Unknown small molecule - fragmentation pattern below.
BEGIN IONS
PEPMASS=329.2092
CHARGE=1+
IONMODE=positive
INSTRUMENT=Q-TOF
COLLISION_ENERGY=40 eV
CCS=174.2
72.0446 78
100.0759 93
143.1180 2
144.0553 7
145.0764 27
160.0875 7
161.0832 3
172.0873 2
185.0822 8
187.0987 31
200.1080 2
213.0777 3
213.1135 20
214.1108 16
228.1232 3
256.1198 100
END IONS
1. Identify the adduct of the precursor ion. [M+H]+
2. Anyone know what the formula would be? C17H24N6O
3. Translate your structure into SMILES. CCN(CC)C(=O)N1CCN(c2nc(N)c3ccccc3n2)CC1
